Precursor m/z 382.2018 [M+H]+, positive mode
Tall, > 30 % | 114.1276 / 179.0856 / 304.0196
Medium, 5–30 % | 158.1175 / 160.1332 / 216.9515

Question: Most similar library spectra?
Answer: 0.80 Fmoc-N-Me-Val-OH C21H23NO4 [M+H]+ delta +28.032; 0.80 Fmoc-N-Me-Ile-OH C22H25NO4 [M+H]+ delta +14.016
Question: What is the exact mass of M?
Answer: 381.1940
Question: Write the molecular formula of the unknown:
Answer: C23H27NO4
Question: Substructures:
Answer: carboxylic acid, carbamate, benzene ring
Question: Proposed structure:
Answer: CCCCCCC(NC(=O)OCC1c2ccccc2-c2ccccc21)C(=O)O
Question: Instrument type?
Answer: Orbitrap ID-X
Question: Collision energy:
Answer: NCE 20%
